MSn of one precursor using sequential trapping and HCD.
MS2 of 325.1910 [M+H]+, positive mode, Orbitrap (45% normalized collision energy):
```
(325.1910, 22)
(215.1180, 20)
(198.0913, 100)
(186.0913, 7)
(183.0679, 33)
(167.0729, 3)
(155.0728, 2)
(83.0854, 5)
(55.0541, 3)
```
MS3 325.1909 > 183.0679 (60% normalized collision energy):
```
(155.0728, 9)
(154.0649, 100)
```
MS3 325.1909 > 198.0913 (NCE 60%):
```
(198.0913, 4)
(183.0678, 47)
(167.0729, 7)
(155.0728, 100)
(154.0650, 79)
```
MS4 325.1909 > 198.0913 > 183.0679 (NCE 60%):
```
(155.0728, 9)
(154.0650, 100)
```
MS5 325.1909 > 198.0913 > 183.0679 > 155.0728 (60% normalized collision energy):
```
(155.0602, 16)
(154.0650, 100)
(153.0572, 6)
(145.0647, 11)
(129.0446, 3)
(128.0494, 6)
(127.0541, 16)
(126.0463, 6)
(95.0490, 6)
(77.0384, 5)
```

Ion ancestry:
C20H25N2O2+ -(C8H16NO)-> C12H9NO+
C20H25N2O2+ -(C7H13NO)-> C13H12NO+ -(CH3)-> C12H9NO+ -(CO)-> C11H9N+
Provide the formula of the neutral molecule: C20H24N2O2. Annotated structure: COc1ccc(-c2ncccc2CNC(=O)CC2CCCC2)cc1. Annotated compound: 2-CYCLOPENTYL-N-{[2-(4-METHOXYPHENYL)PYRIDIN-3-YL]METHYL}ACETAMIDE.
